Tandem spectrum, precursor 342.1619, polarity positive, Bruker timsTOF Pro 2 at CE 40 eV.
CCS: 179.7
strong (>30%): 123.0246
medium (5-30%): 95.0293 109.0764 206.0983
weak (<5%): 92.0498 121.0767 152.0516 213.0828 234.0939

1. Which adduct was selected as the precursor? [M+H]+
2. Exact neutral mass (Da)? 341.1540
3. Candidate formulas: C11H22ClF2N7O (+1.1 ppm), C16H21F2N3O3 (-1.4 ppm), C19H20FN3O2 (+2.0 ppm), C15H26ClF2NO3 (-6.8 ppm); 47 CHNOPSFCl formulas within 10 ppm
4. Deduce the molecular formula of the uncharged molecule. C19H20FN3O2
5. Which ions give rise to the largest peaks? 206.0983 C12H13FNO+; 123.0246 C7H4FO+; 109.0764 C6H9N2+; 95.0293 C6H4F+
6. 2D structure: Cc1cccc(NC(=O)C2CCCN(C(=O)c3cccc(F)c3)C2)n1
